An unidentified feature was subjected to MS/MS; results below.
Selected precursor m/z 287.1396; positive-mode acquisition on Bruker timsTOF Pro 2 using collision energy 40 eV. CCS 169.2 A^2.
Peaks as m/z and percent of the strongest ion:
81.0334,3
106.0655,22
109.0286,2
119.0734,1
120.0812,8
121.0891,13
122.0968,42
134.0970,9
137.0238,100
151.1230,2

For [M+H]+ the neutral molecule weighs 287.1396 - 1.0073 = 286.1323.
10 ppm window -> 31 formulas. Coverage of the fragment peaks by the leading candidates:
C13H19FN2O4 -2.0 ppm, 99%
C16H18N2O3 +2.0 ppm, 99%
C14H20F2N2S +2.8 ppm, 97%
C13H22N2O3S -9.8 ppm, 99%
Tie-break: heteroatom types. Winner C16H18N2O3 (+2.0 ppm, RDBE 9); runner-up C13H19FN2O4 needs more element kinds.
Product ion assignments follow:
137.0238 C7H5O3+, loss of C9H14N2
134.0970 C9H12N+, loss of C7H7NO3
122.0968 C8H12N+, loss of C8H7NO3
121.0891 C8H11N+, loss of C8H8NO3
120.0812 C8H10N+, loss of C8H9NO3
106.0655 C7H8N+, loss of C9H11NO3
Annotated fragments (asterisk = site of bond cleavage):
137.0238 *C(=O)c1ccc(O)cc1O
134.0970 *CC(C)(C)c1ccncc1
122.0968 *C(C)(C)c1ccncc1
121.0891 *C(C)(C)c1ccncc1
Structure: CC(C)(CNC(=O)c1ccc(O)cc1O)c1ccncc1 (C16H18N2O3).
